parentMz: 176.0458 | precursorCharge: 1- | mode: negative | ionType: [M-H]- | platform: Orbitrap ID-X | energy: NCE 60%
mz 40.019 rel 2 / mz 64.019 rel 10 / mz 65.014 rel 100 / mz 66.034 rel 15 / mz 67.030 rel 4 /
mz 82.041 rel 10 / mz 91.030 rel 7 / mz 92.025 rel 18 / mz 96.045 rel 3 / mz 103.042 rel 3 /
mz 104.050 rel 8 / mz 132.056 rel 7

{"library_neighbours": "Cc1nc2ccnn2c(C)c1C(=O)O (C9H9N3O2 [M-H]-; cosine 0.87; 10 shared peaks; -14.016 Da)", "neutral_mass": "177.0538", "formula": "C8H7N3O2", "neutral_losses": "CO2 (carbon dioxide) to 132.056", "groups": "carboxylic acid, pyrazole, pyrimidine", "smiles": "Cc1c(C(=O)O)cnc2ccnn12"}
